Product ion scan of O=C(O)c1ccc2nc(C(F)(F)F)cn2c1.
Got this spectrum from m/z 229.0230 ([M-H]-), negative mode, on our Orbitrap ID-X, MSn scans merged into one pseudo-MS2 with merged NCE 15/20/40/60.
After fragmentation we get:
(72.0003,25), (74.0034,22), (88.0002,639), (91.0300,33), (98.0034,100), (125.0143,21), (145.0205,45), (165.0266,66), (185.0326,1000), (229.0225,103)
